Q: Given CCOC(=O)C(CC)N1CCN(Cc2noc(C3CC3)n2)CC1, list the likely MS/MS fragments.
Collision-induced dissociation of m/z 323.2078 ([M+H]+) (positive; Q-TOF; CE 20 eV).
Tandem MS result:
98.084 -- 23
139.123 -- 5
197.129 -- 5
213.160 -- 100
249.171 -- 5
323.208 -- 57
Collision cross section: 182.5
